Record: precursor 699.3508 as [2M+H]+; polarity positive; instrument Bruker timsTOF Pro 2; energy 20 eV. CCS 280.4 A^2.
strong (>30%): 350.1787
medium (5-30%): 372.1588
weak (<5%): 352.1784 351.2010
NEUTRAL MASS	349.1712
FORMULA	C19H27NO3S
FRAGMENTS	350.1787 C19H28NO3S+
